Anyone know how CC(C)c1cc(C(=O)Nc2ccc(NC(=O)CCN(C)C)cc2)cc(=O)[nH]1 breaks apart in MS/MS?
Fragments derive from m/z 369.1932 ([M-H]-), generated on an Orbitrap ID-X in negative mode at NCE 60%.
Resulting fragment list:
m/z 136.077 ab 100
m/z 133.041 ab 100
m/z 108.082 ab 95
m/z 232.109 ab 46
m/z 116.050 ab 32
m/z 41.998 ab 24
m/z 105.046 ab 12
m/z 216.058 ab 10
